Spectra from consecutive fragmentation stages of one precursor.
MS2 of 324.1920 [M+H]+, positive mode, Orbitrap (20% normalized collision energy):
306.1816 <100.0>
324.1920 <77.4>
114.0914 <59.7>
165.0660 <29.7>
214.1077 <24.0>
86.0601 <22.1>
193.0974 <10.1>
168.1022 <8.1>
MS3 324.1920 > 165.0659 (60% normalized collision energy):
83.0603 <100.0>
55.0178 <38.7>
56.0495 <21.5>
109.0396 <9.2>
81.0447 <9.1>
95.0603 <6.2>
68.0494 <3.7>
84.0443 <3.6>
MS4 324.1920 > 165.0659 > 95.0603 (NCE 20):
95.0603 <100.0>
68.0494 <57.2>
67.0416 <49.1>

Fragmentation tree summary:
C16H26N3O4+ -(C8H17NO2)-> C8H9N2O2+ -(C3H2O2)-> C5H7N2+
Deduce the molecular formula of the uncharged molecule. C16H25N3O4
Compound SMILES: O=C(CCc1nc(C2CCCC2)no1)N1CCOCC1CCO
